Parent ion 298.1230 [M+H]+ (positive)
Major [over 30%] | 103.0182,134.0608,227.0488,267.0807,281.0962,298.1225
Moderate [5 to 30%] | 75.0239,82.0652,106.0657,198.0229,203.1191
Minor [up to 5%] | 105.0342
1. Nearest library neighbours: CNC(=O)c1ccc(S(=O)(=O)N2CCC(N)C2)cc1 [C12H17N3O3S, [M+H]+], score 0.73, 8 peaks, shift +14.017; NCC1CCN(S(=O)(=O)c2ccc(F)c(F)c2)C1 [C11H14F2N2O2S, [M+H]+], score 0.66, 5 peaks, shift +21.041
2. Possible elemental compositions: C10H17F6NO2 (-2.1 ppm), C18H16FNO2 (-2.6 ppm), C13H19N3O3S (+3.4 ppm), C8H17F2N7OS (-8.8 ppm), C10H15N7O4 (-9.5 ppm); 31 CHNOPSFCl formulas within 10 ppm
3. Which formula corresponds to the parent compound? C13H19N3O3S
4. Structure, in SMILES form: CNC(=O)c1ccc(S(=O)(=O)N2CCC(CN)C2)cc1
5. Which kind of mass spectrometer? Bruker timsTOF Pro 2
6. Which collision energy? stepped 20/40/60 eV
7. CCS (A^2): 171.5
